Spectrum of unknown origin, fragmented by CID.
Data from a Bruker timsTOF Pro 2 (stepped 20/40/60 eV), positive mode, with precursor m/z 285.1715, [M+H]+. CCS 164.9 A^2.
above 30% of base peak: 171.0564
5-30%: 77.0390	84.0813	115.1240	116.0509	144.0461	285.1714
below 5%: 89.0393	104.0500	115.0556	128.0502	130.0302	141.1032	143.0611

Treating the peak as [M+H]+ leaves a neutral of 285.1715 - 1.0073 = 284.1642 Da.
Within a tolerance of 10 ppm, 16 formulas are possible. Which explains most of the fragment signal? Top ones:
C8H22ClFN8 +0.8 ppm, 86%
C16H20N4O +1.8 ppm, 100%
C8H24N6O3S +4.1 ppm, 85%
C9H17FN10 +7.2 ppm, 87%
Most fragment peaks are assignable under C16H20N4O, so it is kept (+1.8 ppm, RDBE 9).
Observed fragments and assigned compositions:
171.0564 C10H7N2O+, loss of C6H14N2
141.1032 C7H13N2O+, loss of C9H8N2
115.1240 C6H15N2+, loss of C10H6N2O
84.0813 C5H10N+, loss of C11H11N3O
77.0390 C6H5+, loss of C10H16N4O; phenyl
Here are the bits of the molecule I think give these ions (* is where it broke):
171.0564 *C(=O)c1c[nH]nc1-c1ccccc1
141.1032 *C(=O)N1CCC(CNC)C1
115.1240 *N1CCC(CNC)C1
77.0390 *c1ccccc1
Note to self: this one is CNCC1CCN(C(=O)c2c[nH]nc2-c2ccccc2)C1, C16H20N4O.
